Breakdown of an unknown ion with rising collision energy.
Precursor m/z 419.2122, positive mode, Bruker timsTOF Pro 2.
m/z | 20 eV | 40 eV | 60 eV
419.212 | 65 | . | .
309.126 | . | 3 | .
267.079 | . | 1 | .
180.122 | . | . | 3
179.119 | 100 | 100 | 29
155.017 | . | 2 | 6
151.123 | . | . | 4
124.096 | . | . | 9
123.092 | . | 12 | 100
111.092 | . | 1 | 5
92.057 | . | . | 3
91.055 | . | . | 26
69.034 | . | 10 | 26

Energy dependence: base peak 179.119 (C10H15N2O+) at low CE -> 123.092 (C7H11N2+) at high CE.
{"adduct": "[M+H]+", "fragments": "179.119 C10H15N2O+; 123.092 C7H11N2+; 91.055 C7H7+; 69.034 C4H5O+", "formula": "C21H30N4O3S", "smiles": "N1(S(=O)(=O)c2ccc(C)cc2)CCN(C(=O)C(C)Cn2nc(C)c(C)c2C)CC1"}
